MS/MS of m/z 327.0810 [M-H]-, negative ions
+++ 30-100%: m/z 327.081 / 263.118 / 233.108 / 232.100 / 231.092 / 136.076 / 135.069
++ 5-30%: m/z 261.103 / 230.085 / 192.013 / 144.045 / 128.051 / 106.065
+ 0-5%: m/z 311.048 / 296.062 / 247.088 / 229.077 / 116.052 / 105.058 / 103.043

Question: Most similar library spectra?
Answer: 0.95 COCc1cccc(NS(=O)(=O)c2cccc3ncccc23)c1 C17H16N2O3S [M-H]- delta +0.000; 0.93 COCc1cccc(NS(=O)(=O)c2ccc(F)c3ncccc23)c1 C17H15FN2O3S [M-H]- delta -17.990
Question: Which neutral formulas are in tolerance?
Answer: C17H16N2O3S (+0.3 ppm), C18H9FN6 (+3.1 ppm), C9H15ClF2N6O3 (+6.3 ppm), C9H12F4N6O3 (-7.4 ppm), C13H12N8OS (+8.5 ppm); 79 CHNOPSFCl formulas within 10 ppm
Question: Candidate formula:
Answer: C17H16N2O3S
Question: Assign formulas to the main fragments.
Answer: 296.062 C16H12N2O2S-, 192.013 C9H6NO2S-, 136.076 C8H10NO-, 135.069 C8H9NO-, 128.051 C9H6N-, 106.065 C7H8N-
Question: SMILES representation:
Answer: COCc1cccc(NS(=O)(=O)c2ccc3ncccc3c2)c1
Question: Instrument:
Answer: Bruker timsTOF Pro 2
Question: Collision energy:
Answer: 40 eV
Question: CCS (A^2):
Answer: 186.2
